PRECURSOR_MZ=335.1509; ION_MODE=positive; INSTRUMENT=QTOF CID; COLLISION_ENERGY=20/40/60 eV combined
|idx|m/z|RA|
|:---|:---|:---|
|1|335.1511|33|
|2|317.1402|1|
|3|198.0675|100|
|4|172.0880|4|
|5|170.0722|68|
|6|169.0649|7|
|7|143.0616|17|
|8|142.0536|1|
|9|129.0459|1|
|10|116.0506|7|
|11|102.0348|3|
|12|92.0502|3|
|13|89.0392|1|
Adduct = [M+H]+
Formula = C19H18N4O2
Name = N-(3-ethoxyphenyl)-3-[(pyrazin-2-yl)amino]benzamide
Smiles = CCOc1cccc(NC(=O)c2cccc(Nc3cnccn3)c2)c1
